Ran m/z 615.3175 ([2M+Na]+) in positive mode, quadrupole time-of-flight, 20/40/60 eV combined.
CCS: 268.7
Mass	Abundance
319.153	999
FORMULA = C17H20N4O
FRAGMENTS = 319.153 C17H20N4NaO+
